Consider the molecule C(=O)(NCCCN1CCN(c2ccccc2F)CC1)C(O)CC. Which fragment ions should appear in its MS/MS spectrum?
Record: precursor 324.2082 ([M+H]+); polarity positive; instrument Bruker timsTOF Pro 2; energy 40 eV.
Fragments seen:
# intense [over 30%]
86.0612	116.0690	144.1015	221.1463
